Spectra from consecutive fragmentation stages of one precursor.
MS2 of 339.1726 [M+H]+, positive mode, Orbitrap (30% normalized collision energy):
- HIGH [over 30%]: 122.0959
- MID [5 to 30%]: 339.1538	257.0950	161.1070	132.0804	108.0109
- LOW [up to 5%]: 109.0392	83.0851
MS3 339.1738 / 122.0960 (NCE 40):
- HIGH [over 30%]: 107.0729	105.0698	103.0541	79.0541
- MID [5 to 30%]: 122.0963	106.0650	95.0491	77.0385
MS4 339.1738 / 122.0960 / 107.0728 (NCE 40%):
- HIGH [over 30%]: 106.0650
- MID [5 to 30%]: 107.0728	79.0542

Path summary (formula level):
C17H27N2O3S+, minus C9H15NO3S gives C8H12N+, minus CH3 gives C7H9N+
FORMULA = C17H26N2O3S
SMILES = Cc1ccc(C)c(NC(=O)CN(C2CCCCC2)S(C)(=O)=O)c1
